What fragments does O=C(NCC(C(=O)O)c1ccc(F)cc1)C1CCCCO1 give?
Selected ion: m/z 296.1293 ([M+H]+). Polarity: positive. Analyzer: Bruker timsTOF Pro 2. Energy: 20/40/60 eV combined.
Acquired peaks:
85.066|1.00 C5H9O+
101.039|0.15
121.045|0.54 C8H6F+
138.072|0.66 C8H9FN+
142.087|0.15 C7H12NO2+
166.067|0.21 C9H9FNO+
250.124|0.71 C14H17FNO2+
278.119|0.40 C15H17FNO3+
